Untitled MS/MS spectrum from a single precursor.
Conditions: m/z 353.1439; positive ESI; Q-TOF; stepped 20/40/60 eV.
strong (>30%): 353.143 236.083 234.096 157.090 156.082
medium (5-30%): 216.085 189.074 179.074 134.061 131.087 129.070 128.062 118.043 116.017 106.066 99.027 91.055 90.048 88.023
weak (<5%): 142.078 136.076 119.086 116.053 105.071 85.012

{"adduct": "[M+H]+", "formula": "C19H20N4OS", "groups": "amide; thioether; benzene ring", "smiles": "n1(Cc2ccc(C(=O)NC3CCSCC3)cc2)nnc2ccccc21"}
